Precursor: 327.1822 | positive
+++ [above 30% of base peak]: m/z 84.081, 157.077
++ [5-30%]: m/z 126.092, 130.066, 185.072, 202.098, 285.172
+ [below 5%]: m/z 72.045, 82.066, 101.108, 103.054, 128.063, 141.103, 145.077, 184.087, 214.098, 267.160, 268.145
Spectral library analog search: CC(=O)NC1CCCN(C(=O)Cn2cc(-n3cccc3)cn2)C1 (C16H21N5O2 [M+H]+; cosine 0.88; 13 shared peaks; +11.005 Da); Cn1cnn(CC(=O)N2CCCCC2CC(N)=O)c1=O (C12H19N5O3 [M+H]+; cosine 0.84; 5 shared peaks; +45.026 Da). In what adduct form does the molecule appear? [M+H]+. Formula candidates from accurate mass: C18H22N4O2 (+2.0 ppm), C16H27N2O3P (-3.1 ppm), C15H23F5N2 (-9.9 ppm); 33 CHNOPSFCl formulas within 10 ppm. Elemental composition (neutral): C18H22N4O2. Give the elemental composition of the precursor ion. C18H23N4O2+. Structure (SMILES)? CC(=O)N1CCC(NC(=O)Cn2cc(-c3ccccc3)cn2)CC1. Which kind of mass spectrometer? Bruker timsTOF Pro 2. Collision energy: 40 eV. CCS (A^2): 178.7.
